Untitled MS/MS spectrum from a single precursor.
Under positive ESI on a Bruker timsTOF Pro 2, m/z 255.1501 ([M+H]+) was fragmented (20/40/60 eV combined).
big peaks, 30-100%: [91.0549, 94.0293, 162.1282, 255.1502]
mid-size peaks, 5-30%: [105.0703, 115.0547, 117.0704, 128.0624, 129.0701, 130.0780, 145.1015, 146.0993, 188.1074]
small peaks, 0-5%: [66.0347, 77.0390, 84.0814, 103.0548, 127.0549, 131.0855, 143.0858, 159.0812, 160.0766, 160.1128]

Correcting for [M+H]+, the parent compound comes out at 255.1501 - 1.0073 = 254.1428 Da.
Considering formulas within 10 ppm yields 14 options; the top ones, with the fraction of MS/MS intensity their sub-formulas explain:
C13H19FN2O2 -0.9 ppm, 79%
C16H18N2O +3.6 ppm, 98%
C6H16F2N8O +5.2 ppm, 72%
C9H15FN8 +9.7 ppm, 64%
C13H22N2OS -9.7 ppm, 79%
Assigned: C16H18N2O; ppm error +3.6; rings + double bonds 9.
Working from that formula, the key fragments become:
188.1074 C12H14NO+, loss of C4H5N
162.1282 C11H16N+, loss of C5H3NO
145.1015 C11H13+, loss of C5H6N2O
94.0293 C5H4NO+, loss of C11H15N
91.0549 C7H7+, loss of C9H12N2O; benzyl/tropylium
Bond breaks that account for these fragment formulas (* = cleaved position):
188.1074 *C(=O)N1CCC(c2ccccc2)CC1
162.1282 *N1CCC(c2ccccc2)CC1
145.1015 *CCC(CC*)c1ccccc1
94.0293 *C(=O)c1cc[nH]c1
The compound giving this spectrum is 4-phenyl-1-(1H-pyrrole-3-carbonyl)piperidine, C16H18N2O, SMILES O=C(c1cc[nH]c1)N1CCC(c2ccccc2)CC1.
